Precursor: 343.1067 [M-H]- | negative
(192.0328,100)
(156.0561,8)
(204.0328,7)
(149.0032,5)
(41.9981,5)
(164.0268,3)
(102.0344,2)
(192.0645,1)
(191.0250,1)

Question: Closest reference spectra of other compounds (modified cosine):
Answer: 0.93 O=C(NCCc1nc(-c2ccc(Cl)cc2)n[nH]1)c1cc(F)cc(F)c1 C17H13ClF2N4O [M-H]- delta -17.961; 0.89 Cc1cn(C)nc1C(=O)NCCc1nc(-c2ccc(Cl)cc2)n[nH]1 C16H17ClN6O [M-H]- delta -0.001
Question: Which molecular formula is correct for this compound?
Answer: C16H17ClN6O
Question: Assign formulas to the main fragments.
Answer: 204.0328 C10H7ClN3-, 192.0328 C9H7ClN3-, 156.0561 C9H6N3-
Question: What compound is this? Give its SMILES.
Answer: [nH]1nc(-c2ccc(Cl)cc2)nc1CCNC(=O)c1cn(C)nc1C
Question: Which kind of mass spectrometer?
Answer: Orbitrap ID-X
Question: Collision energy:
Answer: NCE 60%
